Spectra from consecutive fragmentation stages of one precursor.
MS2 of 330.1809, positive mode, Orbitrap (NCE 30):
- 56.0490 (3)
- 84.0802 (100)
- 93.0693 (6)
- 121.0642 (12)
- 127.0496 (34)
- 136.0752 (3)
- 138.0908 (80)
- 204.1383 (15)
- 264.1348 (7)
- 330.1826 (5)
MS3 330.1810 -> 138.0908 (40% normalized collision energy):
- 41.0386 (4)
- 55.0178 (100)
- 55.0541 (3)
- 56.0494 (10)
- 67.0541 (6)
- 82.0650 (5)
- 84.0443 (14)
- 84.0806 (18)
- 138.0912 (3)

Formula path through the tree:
C18H24N3O3+ -(C10H12N2O2)-> C8H12NO+
{"adduct": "[M+H]+", "formula": "C18H23N3O3", "smiles": "C12C=CC(C1)CC2C(=O)N1CCC(Oc2ncc(OC)cn2)CC1"}
